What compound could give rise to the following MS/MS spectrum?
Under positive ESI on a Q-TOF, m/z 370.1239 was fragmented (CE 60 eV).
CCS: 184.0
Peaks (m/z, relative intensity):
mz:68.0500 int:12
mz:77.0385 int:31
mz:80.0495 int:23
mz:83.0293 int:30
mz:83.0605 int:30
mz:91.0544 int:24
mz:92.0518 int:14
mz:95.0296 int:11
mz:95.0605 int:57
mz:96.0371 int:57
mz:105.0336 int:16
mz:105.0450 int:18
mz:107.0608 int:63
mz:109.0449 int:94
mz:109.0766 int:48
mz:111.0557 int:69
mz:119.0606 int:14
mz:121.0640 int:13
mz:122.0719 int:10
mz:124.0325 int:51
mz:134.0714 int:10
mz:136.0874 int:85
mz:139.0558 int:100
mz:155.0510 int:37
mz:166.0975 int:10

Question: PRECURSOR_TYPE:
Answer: [M+H]+
Question: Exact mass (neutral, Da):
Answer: 369.1159
Question: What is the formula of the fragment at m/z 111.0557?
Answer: C5H7N2O+
Question: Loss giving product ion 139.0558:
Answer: C8H13N3O3S
Question: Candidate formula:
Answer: C16H20FN3O4S
Question: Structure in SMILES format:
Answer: COc1ccc(S(=O)(=O)N2CCOC(c3cnn(C)c3)C2)c(C)c1F
Question: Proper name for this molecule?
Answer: 4-(3-fluoro-4-methoxy-2-methylbenzenesulfonyl)-2-(1-methyl-1H-pyrazol-4-yl)morpholine
